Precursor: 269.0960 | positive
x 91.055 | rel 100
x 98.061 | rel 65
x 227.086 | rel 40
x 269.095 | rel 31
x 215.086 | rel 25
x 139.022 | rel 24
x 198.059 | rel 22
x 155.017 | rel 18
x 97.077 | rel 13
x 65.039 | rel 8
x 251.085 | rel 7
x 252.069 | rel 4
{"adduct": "[M+H]+", "neutral_mass": "268.0882", "formula": "C12H16N2O3S", "smiles": "Cc1ccc(S(=O)(=O)N2CCNC(=O)CC2)cc1", "name": "1-(4-methylbenzenesulfonyl)-1,4-diazepan-5-one", "instrument": "Bruker timsTOF Pro 2", "collision_energy": "stepped 20/40/60 eV", "ccs": "160.1"}
